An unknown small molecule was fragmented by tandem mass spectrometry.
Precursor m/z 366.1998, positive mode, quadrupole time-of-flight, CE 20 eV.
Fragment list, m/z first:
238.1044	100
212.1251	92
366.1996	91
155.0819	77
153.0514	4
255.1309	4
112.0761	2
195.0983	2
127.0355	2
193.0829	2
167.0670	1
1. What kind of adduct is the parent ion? [M+H]+
2. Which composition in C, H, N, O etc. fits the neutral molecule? C19H25F2N3O2
3. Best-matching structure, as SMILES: C1(Cc2cc(F)cc(F)c2)CCN(C(=O)NCC2(C)CCC(=O)N2)CC1
